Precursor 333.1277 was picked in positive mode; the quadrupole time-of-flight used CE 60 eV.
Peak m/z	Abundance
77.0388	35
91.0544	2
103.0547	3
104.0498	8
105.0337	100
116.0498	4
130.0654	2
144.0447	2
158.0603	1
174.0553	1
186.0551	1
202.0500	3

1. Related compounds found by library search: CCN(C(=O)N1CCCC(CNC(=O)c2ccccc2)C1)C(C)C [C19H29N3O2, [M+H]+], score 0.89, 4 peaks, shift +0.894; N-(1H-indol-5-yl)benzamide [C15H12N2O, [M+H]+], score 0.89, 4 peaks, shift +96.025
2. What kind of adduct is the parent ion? [M+H]+
3. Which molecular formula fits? C17H20N2O3S
4. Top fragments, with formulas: 116.0498 C8H6N+, 77.0388 C6H5+
5. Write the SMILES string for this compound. CCOC(=O)c1nc(-c2ccccc2)oc1CN1CCSCC1
6. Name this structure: ethyl 2-phenyl-5-[(thiomorpholin-4-yl)methyl]-1,3-oxazole-4-carboxylate
